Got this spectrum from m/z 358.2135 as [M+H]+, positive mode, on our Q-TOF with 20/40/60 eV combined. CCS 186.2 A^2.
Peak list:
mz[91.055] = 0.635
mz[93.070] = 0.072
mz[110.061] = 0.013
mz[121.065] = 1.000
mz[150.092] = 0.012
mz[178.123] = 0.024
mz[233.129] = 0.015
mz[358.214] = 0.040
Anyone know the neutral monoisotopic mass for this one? 357.2052
Annotated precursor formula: C20H28N3O3+
Exercise: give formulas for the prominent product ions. 121.065 C8H9O+; 93.070 C7H9+; 91.055 C7H7+
Fragment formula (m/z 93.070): C7H9+
Which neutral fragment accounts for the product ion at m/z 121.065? C12H19N3O2
Characteristic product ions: 91.055 = benzyl/tropylium
Formula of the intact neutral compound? C20H27N3O3
What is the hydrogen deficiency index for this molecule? 9
Notes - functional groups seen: methoxy; urea; benzene ring
SMILES: CCc1noc(CC)c1CNC(=O)N(Cc1ccccc1OC)C1CC1
